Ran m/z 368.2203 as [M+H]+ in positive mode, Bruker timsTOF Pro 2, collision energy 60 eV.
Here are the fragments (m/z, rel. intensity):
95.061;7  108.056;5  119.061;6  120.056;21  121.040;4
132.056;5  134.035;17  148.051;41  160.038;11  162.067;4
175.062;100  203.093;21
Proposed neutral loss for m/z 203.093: C9H15N3. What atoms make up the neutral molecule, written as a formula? C19H25N7O. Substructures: amide, piperidine, pyrazole. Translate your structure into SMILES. CCn1cc(C(=O)N2CCC(c3c[nH]nc3C)CC2)c(-c2cnn(C)c2)n1.
